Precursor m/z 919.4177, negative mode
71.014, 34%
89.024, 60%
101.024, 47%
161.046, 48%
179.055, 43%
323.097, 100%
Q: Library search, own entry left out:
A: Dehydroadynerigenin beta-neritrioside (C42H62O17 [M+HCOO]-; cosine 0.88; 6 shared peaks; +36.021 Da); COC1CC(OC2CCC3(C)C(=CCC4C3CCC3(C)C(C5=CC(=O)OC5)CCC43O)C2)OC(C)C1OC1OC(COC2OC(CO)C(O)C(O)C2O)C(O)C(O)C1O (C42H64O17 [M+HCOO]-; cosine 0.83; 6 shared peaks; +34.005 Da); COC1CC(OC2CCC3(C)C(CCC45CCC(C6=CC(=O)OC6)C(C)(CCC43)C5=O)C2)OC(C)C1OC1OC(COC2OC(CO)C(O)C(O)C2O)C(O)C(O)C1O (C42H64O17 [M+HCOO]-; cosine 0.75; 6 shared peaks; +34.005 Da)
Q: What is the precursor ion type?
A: [M+HCOO]-
Q: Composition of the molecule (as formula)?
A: C42H66O19
Q: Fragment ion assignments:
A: 323.097 C12H19O10-, 179.055 C6H11O6-, 161.046 C6H9O5-, 101.024 C4H5O3-, 89.024 C3H5O3-, 71.014 C3H3O2-
Q: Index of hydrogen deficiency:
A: 10
Q: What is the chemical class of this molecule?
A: Steroid lactones
Q: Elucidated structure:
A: COC1C(O)C(OC2CCC3(C)C(CCC4C3CCC35COC6(COC(=O)C6)C3CCC45O)C2)OC(C)C1OC1OC(CO)C(OC2OC(CO)C(O)C(O)C2O)C(O)C1O
Q: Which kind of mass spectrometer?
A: Orbitrap ID-X
Q: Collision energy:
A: NCE 20%
